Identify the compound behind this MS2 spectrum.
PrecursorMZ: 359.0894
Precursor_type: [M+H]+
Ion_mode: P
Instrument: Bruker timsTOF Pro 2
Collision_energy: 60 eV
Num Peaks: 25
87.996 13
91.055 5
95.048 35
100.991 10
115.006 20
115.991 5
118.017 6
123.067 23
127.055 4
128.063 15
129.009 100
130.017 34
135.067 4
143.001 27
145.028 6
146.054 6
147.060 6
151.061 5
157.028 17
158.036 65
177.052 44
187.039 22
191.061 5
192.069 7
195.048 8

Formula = C15H14ClF3N4O
Smiles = Nc1ncnc(N2CC(O)CC2c2ccccc2C(F)(F)F)c1Cl
